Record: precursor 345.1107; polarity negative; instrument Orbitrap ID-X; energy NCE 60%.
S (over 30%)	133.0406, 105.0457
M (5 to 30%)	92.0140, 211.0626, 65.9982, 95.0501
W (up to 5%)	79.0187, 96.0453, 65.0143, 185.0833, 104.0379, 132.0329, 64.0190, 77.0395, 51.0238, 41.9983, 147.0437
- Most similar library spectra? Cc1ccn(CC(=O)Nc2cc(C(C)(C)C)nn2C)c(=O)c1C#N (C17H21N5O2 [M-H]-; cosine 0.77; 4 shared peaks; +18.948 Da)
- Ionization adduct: [M-H]-
- Monoisotopic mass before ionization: 346.1178
- what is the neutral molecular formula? C18H14N6O2
- Which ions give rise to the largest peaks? 211.0626 C11H7N4O-, 185.0833 C10H9N4-, 133.0406 C7H5N2O-, 105.0457 C6H5N2-, 65.0143 C3HN2-
- 2D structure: O=C(Nc1ccc(Nc2ncccn2)cc1)c1cn[nH]c1-c1ccco1
- Identify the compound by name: 5-(furan-2-yl)-N-{4-[(pyrimidin-2-yl)amino]phenyl}-1H-pyrazole-4-carboxamide
